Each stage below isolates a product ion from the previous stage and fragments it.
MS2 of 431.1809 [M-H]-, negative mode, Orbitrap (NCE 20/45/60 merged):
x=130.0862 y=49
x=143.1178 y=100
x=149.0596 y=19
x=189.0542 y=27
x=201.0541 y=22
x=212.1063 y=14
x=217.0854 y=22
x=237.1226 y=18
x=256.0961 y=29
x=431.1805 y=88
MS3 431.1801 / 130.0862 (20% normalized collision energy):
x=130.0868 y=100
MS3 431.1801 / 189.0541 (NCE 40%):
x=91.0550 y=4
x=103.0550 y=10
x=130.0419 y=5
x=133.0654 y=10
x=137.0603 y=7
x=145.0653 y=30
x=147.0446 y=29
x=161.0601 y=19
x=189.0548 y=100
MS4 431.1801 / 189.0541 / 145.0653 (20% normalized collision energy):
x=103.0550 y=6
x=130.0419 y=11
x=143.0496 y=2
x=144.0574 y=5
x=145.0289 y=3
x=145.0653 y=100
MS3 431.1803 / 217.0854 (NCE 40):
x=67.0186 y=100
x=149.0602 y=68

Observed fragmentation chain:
C22H27N2O7-, minus C9H14N2O4 gives C13H13O3-
- Elemental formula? C22H28N2O7
- Structure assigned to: EiM07-28458
- Give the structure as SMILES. Cc1c(CCC(=O)NCC(=O)NC(CC(C)C)C(=O)O)c(=O)oc2c(C)c(O)ccc12
